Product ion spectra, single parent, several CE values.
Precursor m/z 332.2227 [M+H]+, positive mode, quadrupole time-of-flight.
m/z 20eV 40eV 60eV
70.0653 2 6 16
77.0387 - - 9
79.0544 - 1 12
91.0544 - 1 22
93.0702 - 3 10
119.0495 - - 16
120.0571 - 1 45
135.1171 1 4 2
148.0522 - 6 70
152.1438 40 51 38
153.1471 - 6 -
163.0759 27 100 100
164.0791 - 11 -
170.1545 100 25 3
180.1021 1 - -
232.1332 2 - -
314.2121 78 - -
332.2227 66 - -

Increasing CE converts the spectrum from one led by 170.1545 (C10H20NO+) to one led by 163.0759 (C10H11O2+).
fragments: 314.2121 C20H28NO2+; 170.1545 C10H20NO+; 163.0759 C10H11O2+; 152.1438 C10H18N+; 148.0522 C9H8O2+; 120.0571 C8H8O+; 119.0495 C8H7O+; 91.0544 C7H7+
formula: C20H29NO3
smiles: CC(C)c1ccc(C(=O)N2CCCC2C2CCCCC2O)c(O)c1
